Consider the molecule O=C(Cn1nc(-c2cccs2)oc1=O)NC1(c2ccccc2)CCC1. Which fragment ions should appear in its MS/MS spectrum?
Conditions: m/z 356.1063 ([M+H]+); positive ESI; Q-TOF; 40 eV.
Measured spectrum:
strong (>30%): 110.991
medium (5-30%): 91.054 91.057 103.054 118.081 129.065 131.083 131.087 140.068 155.028 161.095 161.100 192.115 227.030
weak (<5%): 163.106 207.065
CCS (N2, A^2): 185.9
